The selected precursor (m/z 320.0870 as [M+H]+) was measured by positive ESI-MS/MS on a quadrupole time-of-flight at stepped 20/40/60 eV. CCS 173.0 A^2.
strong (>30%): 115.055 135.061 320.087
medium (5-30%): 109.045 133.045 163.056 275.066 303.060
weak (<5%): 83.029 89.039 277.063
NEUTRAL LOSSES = CH3NO (formamide (or NH3 + CO)) to 275.066
DIAGNOSTIC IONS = 109.045 = fluorobenzyl
FORMULA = C15H14FN3O2S
RDBE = 10
GROUPS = amide; benzene ring; thiazole; aryl fluoride
SMILES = NC(=O)Cc1csc(NC(=O)C2(c3ccc(F)cc3)CC2)n1
NAME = N-[4-(carbamoylmethyl)-1,3-thiazol-2-yl]-1-(4-fluorophenyl)cyclopropane-1-carboxamide
